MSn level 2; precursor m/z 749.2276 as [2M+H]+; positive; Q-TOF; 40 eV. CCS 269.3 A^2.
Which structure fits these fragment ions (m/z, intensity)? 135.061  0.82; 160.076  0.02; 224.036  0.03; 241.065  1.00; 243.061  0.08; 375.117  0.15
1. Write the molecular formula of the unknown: C19H19FN2O3S
2. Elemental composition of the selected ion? C38H39F2N4O6S2+
3. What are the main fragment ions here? 375.117 C19H20FN2O3S+, 135.061 C9H8F+
4. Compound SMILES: NS(=O)(=O)c1cc(C(=O)NC2CCc3cc(F)ccc32)cc2c1CCC2
5. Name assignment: N-(5-fluoro-2,3-dihydro-1H-inden-1-yl)-7-sulfamoyl-2,3-dihydro-1H-indene-5-carboxamide
